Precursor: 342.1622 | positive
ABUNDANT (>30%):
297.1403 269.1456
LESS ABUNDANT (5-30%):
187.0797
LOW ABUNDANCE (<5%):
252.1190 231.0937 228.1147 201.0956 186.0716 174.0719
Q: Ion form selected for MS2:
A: [M+H]+
Q: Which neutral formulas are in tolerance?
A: C19H20FN3O2 (+2.8 ppm), C14H18F3N7 (-7.8 ppm), C14H23N5O3S (+8.1 ppm), C17H28NO2PS (-8.5 ppm); 44 CHNOPSFCl formulas within 10 ppm
Q: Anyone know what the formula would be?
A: C19H20FN3O2
Q: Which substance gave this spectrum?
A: N-(1-carbamoylcyclopentyl)-2-cyclopropyl-6-fluoroquinoline-4-carboxamide
Q: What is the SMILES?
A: NC(=O)C1(NC(=O)c2cc(C3CC3)nc3ccc(F)cc23)CCCC1
Q: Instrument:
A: Bruker timsTOF Pro 2
Q: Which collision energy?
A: 40 eV
Q: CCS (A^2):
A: 183.8
